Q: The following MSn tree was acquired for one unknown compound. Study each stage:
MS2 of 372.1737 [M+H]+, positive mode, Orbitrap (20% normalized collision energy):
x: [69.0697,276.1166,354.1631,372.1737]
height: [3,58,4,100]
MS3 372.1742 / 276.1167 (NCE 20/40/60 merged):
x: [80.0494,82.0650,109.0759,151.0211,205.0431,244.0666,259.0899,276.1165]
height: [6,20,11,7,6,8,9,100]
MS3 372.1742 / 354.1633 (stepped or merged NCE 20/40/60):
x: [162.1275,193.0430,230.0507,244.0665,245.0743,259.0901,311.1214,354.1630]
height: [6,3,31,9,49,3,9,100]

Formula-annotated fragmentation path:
C20H26N3O2S+, minus C6H8O gives C14H18N3OS+
C20H26N3O2S+, minus H2O gives C20H24N3OS+
Formula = C20H25N3O2S
Smiles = COc1ccccc1-c1nnc(C2CCN(C(=O)C3CCCC3)CC2)s1
